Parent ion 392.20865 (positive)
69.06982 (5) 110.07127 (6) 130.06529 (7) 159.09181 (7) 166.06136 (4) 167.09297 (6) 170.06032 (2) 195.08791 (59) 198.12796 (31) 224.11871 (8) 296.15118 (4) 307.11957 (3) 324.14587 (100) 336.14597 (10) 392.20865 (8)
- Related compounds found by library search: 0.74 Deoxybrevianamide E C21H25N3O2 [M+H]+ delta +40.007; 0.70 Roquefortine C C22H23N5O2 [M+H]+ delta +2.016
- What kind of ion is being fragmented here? [M+H]+
- Which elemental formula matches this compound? C22H25N5O2
- Characteristic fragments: 110.07127 = histidine immonium
- Class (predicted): Organoheterocyclic compounds > Indoles and derivatives > Pyrroloindoles
- Enter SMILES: C=CC(C)(C)C12CC3C(=O)NC(Cc4cnc[nH]4)C(=O)N3C1Nc1ccccc12
- Compound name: 3,12-Dihydroroquefortine
- Most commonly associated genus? Penicillium
- Instrument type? Orbitrap ID-X
- Energy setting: NCE 30
